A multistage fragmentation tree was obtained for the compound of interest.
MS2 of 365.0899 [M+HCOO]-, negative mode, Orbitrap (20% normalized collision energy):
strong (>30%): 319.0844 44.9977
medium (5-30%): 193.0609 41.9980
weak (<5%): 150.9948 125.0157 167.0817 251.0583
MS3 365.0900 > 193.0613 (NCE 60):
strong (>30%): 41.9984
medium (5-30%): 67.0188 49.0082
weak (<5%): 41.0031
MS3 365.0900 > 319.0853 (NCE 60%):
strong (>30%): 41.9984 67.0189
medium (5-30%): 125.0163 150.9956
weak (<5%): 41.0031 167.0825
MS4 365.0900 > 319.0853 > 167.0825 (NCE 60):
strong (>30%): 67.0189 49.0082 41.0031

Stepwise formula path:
C17H18ClN2O5- -(C8H9ClO2)-> C9H9N2O3-
C17H18ClN2O5- -(CH2O2)-> C16H16ClN2O3- -(C8H5ClO)-> C8H11N2O2-
1. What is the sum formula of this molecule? C16H17ClN2O3
2. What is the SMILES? O=C(Cc1ccc(Cl)cc1)NCCCNC(=O)c1ccco1
